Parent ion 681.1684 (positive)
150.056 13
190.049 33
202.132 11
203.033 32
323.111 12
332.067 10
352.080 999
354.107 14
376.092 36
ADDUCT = [2M+Na]+
FORMULA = C17H15NO6
RDBE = 11
SMILES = COc1ccc(NC(=O)Cc2ccc3c(c2)OCO3)c(C(=O)O)c1
INSTRUMENT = Bruker timsTOF Pro 2
COLLISION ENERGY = 40 eV
CCS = 243.2
